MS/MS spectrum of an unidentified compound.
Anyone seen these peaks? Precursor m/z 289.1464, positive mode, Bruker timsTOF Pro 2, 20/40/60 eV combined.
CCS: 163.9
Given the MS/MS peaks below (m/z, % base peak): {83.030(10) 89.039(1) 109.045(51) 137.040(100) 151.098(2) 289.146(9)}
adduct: [M+H]+
precursor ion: C15H18FN4O+
fragments: 137.040 C8H6FO+; 109.045 C7H6F+
formula: C15H17FN4O
rdbe: 9
groups: amide; benzene ring; piperidine; aryl fluoride
smiles: Cc1cc(F)ccc1C(=O)N1CCCCC1c1nc[nH]n1
